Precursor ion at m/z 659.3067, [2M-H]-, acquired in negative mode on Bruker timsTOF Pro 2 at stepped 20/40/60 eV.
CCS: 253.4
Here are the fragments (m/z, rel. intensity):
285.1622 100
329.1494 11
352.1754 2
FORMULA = C18H22N2O4
FRAGMENTS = 329.1494 C18H21N2O4-; 285.1622 C17H21N2O2-
GROUPS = carboxylic acid, amide, benzene ring
SMILES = Cc1noc(C)c1CCC(=O)Nc1ccc(C(C)(C)C(=O)O)cc1
